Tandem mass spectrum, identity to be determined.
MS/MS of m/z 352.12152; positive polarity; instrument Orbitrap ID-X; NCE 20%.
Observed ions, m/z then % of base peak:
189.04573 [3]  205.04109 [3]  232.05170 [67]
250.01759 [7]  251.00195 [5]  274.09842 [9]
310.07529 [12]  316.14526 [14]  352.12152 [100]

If [M+H]+ is correct, the neutral compound is 352.12152 - 1.0073 = 351.1142 Da.
Elemental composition C17H19ClFN3O2 (-2.1 ppm, RDBE 9), picked from 41 formulas within 5 ppm.
Fragment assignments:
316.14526 C17H19FN3O2+, loss of hydrogen chloride (ClH)
310.07529 C14H14ClFN3O2+, loss of propene (C3H6)
274.09842 C14H13FN3O2+, loss of C3H7Cl
251.00195 C11H5ClFN2O2+, loss of C6H15N
250.01759 C11H6ClFN3O+, loss of C6H14O
232.05170 C11H7FN3O2+, loss of C6H13Cl
Fragment-to-structure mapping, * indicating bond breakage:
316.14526 *c1ncncc1Oc1ccc(F)cc1C(=O)N(C(C)C)C(C)C
251.00195 *C(=O)c1cc(F)ccc1Oc1cncnc1Cl
Structure: CC(C)N(C(=O)c1cc(F)ccc1Oc1cncnc1Cl)C(C)C (C17H19ClFN3O2).
